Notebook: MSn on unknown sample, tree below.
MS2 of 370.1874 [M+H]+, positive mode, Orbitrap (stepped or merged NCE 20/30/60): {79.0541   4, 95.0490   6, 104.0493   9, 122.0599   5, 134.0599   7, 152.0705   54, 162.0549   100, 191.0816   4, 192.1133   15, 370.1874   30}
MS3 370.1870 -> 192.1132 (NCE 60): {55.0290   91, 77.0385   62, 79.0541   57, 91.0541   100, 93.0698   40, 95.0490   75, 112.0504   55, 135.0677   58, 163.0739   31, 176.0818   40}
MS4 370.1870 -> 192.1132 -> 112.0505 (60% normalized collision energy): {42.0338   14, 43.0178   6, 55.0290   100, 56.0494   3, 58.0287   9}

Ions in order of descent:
C19H24N5O3+ -(C9H10N2O2)-> C10H14N3O+ -(C6H8)-> C4H6N3O+
Q: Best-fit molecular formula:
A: C19H23N5O3
Q: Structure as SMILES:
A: Cn1c(C2C(C3CC3)CCN2C(=O)c2cnc3c(c2)CCOC3)n[nH]c1=O
